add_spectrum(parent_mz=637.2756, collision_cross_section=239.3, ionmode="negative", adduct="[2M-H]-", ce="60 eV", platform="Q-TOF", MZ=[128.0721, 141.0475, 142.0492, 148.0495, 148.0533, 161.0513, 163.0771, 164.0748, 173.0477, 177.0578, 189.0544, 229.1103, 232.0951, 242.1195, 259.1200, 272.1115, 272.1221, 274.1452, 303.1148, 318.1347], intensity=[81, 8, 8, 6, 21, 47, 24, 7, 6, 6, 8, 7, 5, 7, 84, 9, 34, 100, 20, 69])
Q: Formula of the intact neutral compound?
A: C17H21NO5
Q: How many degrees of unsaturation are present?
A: 8
Q: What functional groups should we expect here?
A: carboxylic acid; amide; methoxy; benzene ring; piperidine
Q: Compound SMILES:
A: O1CC(C(=O)N2CCCC(C(=O)O)C2)Cc2cc(OC)ccc21
